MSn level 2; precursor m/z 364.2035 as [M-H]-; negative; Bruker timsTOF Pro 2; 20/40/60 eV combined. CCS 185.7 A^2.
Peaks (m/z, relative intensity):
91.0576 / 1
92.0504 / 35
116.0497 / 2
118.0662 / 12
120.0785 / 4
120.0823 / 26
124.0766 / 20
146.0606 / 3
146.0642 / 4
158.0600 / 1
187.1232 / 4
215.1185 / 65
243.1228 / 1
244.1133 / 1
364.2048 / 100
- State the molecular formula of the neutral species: C22H27N3O2
- What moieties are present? amide, tertiary amine, benzene ring, piperidine
- Elucidated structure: CCN(C(=O)CN1CCCC(C(=O)Nc2ccccc2)C1)c1ccccc1
